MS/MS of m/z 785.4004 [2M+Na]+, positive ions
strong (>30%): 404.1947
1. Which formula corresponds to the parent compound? C22H27N3O3
2. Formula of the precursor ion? C44H54N6NaO6+
3. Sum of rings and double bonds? 11
4. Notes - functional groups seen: amide, benzene ring
5. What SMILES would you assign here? CC(=O)Nc1ccc(NC(=O)C(C)NC(=O)c2ccc(C(C)(C)C)cc2)cc1
6. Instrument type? Bruker timsTOF Pro 2
7. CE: stepped 20/40/60 eV
8. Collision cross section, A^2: 284.5
